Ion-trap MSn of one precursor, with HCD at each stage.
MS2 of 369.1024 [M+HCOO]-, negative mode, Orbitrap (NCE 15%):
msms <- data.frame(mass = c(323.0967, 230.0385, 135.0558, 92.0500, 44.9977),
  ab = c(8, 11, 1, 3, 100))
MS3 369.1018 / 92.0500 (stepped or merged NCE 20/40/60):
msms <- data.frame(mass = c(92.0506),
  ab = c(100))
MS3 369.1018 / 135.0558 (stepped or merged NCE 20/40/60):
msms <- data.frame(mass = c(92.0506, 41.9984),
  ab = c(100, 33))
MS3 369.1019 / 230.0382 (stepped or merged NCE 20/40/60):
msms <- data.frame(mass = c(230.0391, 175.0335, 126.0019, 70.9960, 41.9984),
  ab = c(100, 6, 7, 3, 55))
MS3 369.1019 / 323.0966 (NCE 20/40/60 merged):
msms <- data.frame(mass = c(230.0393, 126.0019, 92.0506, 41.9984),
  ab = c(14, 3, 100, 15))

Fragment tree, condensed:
C18H17N4O3S-, minus C12H11N3O3S gives C6H6N-
C18H17N4O3S-, minus C11H10N2O2S gives C7H7N2O-
C18H17N4O3S-, minus C7H9NO2 gives C11H8N3OS-
C18H17N4O3S-, minus CH2O2 gives C17H15N4OS-
{"formula": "C17H16N4OS", "smiles": "O=C(NCCc1csc(-c2ccccn2)n1)Nc1ccccc1"}
